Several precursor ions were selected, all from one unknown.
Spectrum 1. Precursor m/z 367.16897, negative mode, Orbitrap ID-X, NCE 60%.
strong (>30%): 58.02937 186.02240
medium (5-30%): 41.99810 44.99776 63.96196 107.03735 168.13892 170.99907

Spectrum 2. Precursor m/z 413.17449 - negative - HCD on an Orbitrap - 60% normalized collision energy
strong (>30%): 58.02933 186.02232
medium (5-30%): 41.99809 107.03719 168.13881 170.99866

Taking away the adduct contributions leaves 368.1762 from 367.16897 as [M-H]-, 368.1763 from 413.17449 as [M+HCOO]-.
What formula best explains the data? C18H28N2O4S. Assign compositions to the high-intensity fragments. from the [M-H]- precursor, 186.02240 C7H8NO3S-, 170.99907 C6H5NO3S-, 107.03735 C6H5NO-, 58.02937 C2H4NO-, 41.99810 CNO-. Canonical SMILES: COc1ccc(S(=O)(=O)NCCC(=O)NC2CCCCCCC2)cc1.
